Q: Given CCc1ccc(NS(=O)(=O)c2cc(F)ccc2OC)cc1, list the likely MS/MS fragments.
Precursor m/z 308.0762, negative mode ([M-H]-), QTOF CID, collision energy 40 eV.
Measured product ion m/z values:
308.0773:7[C15H15FNO3S-] 292.0452:46[C14H11FNO3S-] 229.0909:45 228.0834:100 214.0665:10 213.0603:14 212.0879:5 208.0760:3 187.0560:4 180.0814:6 126.0127:13 120.0820:86[C8H10N-] 119.0742:51[C8H9N-] 118.0645:2[C8H8N-] 95.0296:3[C6H4F-]
CCS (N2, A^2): 168.2
